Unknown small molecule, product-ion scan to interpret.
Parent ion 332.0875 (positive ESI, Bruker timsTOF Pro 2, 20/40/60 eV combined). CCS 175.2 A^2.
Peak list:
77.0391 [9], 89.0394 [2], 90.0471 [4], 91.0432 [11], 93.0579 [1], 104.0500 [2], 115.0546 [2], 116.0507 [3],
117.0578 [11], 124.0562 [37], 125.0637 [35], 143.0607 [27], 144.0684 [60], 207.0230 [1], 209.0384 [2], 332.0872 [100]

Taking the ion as [M+H]+, the neutral mass is 332.0875 - 1.0073 = 331.0802 Da.
A 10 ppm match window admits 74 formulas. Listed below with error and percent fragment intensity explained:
C11H9F4N7O -0.7 ppm, 100%
C14H8F3N7 +2.7 ppm, 100%
C16H14FN3O2S +3.5 ppm, 100%
The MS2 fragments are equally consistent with C16H14FN3O2S and with C14H8F3N7; C16H14FN3O2S is the formula (+3.5 ppm, RDBE 11).
Fragments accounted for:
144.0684 C9H8N2+, loss of C7H7FNO2S
143.0607 C9H7N2+, loss of C7H8FNO2S
124.0562 C7H7FN+, loss of C9H8N2O2S
77.0391 C6H5+, loss of C10H10FN3O2S; phenyl
Here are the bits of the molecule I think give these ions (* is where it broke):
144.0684 *c1cnn(-c2ccccc2)c1
143.0607 *c1cnn(-c2ccccc2)c1
124.0562 *N(C)c1ccccc1F
77.0391 *c1ccccc1
Answer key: N-(2-fluorophenyl)-N-methyl-1-phenyl-1H-pyrazole-4-sulfonamide (C16H14FN3O2S); SMILES CN(c1ccccc1F)S(=O)(=O)c1cnn(-c2ccccc2)c1
